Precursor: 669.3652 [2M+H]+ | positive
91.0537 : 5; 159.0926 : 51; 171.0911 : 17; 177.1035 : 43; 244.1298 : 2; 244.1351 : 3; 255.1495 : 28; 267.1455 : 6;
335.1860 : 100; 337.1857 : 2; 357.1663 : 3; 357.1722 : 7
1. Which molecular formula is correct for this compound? C20H22N4O
2. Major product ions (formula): 335.1860 C20H23N4O+, 177.1035 C10H13N2O+, 171.0911 C11H11N2+, 159.0926 C10H11N2+, 91.0537 C7H7+
3. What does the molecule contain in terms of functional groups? amide, aniline nitrogen, benzene ring, pyrazole
4. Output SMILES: CC(=O)Nc1cc(NCc2cnn(Cc3ccccc3)c2)ccc1C
5. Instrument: Bruker timsTOF Pro 2
6. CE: 40 eV
7. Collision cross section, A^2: 251.3
